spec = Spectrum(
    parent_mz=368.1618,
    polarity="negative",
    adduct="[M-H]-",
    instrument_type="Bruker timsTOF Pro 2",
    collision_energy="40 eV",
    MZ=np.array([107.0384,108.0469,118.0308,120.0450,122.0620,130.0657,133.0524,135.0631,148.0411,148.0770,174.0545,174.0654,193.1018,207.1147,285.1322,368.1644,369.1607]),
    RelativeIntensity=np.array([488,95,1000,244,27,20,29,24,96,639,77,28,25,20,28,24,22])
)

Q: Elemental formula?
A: C20H23N3O4
Q: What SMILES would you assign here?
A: c1ccc2c(c1)N(CC(=O)NC1CCN(C(=O)c3ccco3)CC1)CCO2
